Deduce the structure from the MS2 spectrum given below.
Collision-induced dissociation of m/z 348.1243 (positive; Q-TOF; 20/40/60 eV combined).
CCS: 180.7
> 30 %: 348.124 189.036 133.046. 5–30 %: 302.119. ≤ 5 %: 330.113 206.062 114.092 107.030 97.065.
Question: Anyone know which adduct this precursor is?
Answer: [M+H]+
Question: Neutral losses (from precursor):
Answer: CH2O2 (formic acid (or H2O + CO)) to 302.119
Question: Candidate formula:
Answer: C18H18FNO5
Question: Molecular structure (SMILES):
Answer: O=C(NC(C(=O)O)C1CCCOC1)c1ccc(-c2ccc(F)cc2)o1
